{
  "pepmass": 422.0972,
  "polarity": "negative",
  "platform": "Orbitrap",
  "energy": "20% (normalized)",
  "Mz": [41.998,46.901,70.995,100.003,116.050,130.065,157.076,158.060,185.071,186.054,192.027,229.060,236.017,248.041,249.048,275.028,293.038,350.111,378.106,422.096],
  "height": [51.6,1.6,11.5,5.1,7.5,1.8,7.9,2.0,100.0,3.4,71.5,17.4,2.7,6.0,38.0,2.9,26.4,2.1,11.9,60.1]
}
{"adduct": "[M-H]-", "formula": "C22H18FN3O3S", "diagnostic_ions": "41.998 = cyanate", "groups": "carboxylic acid, amide, benzene ring, indole, thiazole, aryl fluoride", "smiles": "Cc1nc(-c2ccccc2F)sc1C(=O)NC(Cc1c[nH]c2ccccc12)C(=O)O"}
